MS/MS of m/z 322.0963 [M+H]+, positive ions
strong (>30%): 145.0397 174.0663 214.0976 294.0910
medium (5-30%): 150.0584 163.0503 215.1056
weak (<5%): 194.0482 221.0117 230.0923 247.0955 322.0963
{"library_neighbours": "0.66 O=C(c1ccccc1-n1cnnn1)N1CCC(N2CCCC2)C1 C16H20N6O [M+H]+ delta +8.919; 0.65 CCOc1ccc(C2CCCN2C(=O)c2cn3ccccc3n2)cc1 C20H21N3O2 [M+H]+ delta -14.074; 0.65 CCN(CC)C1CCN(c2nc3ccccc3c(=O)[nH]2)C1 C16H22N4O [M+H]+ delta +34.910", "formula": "C13H15N5O3S", "smiles": "CS(=O)(=O)C1CCN(C(=O)c2ccccc2-n2cnnn2)C1", "name": "1-[2-(3-methanesulfonylpyrrolidine-1-carbonyl)phenyl]-1H-1,2,3,4-tetrazole", "instrument": "Orbitrap ID-X", "collision_energy": "NCE 15"}
